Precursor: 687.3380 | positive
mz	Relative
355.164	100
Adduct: [2M+Na]+
Formula: C18H24N2O4
Fragments: 355.164 C18H24N2NaO4+
Instrument: Bruker timsTOF Pro 2
Collision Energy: 20 eV
Ccs: 254.8
